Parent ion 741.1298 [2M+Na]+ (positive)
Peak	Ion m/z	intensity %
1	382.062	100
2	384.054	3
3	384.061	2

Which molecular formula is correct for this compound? C15H13F4N3OS. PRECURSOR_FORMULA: C30H26F8N6NaO2S2+. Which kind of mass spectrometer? Bruker timsTOF Pro 2. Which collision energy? stepped 20/40/60 eV. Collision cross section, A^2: 248.7.
